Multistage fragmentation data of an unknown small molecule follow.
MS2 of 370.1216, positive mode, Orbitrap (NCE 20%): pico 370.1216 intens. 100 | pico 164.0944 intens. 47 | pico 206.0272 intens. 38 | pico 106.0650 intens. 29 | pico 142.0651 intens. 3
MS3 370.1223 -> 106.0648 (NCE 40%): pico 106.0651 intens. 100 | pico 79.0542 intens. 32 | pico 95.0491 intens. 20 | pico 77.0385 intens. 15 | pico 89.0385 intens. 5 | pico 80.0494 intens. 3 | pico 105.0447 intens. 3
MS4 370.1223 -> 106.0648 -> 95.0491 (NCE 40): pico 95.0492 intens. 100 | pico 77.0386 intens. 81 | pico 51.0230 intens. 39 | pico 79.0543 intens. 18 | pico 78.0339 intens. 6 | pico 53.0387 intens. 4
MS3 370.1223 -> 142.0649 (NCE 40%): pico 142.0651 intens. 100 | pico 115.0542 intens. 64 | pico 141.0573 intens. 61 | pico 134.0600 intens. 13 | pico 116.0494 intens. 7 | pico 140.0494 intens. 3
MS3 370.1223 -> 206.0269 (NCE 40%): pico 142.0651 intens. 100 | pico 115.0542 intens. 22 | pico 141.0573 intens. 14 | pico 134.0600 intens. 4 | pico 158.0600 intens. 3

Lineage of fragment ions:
C19H20N3O3S+ -(C12H12N2O3S)-> C7H8N+
C19H20N3O3S+ -(C9H12N2O3S)-> C10H8N+
C19H20N3O3S+ -(C9H12N2O)-> C10H8NO2S+
Adduct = [M+H]+
Formula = C19H19N3O3S
Smiles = CNC(=O)Cc1ccc(NS(=O)(=O)c2c(C)ccc3cccnc23)cc1
